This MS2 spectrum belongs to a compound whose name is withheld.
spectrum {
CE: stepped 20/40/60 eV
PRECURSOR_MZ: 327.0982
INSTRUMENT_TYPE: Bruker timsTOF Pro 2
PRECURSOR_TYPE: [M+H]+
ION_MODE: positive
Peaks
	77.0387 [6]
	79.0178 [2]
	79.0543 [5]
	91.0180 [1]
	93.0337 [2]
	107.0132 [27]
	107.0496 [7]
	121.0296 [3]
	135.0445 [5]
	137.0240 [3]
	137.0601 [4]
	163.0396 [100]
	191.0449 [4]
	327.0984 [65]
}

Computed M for [M+H]+: 327.0982 - 1.0073 = 326.0909
Within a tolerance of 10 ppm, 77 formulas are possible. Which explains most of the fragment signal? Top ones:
C10H14N8O3S -0.1 ppm, 100%
C14H15FN2O6 -1.5 ppm, 100%
C17H14N2O5 +2.0 ppm, 98%
Coverage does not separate C17H14N2O5 from C10H14N8O3S; the formula is C17H14N2O5 (+2.0 ppm, RDBE 12).
Top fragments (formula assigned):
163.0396 C9H7O3+, loss of C8H8N2O2
107.0496 C7H7O+, loss of C10H8N2O4
107.0132 C6H3O2+, loss of C11H12N2O3
79.0543 C6H7+, loss of C11H8N2O5
77.0387 C6H5+, loss of C11H10N2O5; phenyl
Parts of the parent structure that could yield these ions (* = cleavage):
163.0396 *C(=O)c1cccc2c1OCCO2
Formula C17H14N2O5 - structure Cn1c(=O)oc2cc(NC(=O)c3cccc4c3OCCO4)ccc21.
